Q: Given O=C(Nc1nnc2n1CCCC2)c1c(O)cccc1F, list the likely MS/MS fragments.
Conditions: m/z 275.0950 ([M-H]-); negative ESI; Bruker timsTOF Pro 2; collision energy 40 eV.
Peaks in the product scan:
strong (>30%): 111.025 [C6H4FO-] 227.057 [C11H7N4O2-]
medium (5-30%): 91.018 [C6H3O-]
weak (<5%): 228.076 [C12H10N3O2-]
Ion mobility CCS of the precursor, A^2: 163.9
